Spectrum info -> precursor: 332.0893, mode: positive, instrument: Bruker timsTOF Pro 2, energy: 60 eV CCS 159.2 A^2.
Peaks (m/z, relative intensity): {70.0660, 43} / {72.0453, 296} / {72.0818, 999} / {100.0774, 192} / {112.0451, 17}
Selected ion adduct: [M+H]+
Formula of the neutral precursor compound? C10H16F3N3O4S
Candidate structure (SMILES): CC(C(=O)N(C)C)S(=O)(=O)N1CC(=O)N(CC(F)(F)F)C1
